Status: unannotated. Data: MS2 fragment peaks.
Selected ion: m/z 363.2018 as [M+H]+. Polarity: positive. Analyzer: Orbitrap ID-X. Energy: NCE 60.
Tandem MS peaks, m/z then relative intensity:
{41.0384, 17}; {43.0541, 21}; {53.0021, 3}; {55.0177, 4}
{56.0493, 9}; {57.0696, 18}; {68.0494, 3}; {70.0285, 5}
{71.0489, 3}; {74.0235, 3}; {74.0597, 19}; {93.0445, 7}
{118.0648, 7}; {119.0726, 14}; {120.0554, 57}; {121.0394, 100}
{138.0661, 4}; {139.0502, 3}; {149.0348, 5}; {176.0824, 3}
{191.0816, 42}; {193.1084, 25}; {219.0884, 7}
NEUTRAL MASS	362.1954
FRAGMENTS	193.1084 C9H13N4O+; 191.0816 C10H11N2O2+; 121.0394 C6H5N2O+; 120.0554 C6H6N3+; 43.0541 C3H7+
DIAGNOSTIC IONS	57.0696 = butyl cation
FORMULA	C18H26N4O4
RDBE	8
GROUPS	amide, carbamate, pyridine
SMILES	N1(C(=O)OC(C)(C)C)CC(NC(=O)c2cccnc2NC(=O)C(C)C)C1
